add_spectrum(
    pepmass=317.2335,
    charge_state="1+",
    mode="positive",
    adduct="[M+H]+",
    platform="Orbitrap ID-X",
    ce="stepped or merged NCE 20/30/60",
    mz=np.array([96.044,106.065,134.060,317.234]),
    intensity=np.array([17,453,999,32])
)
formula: C18H28N4O
fragments: 134.060 C8H8NO+; 106.065 C7H8N+
smiles: CCN1CCN(C2CCN(C(=O)CCc3ccccn3)C2)CC1
name: 1-[3-(4-ethylpiperazin-1-yl)pyrrolidin-1-yl]-3-(pyridin-2-yl)propan-1-one
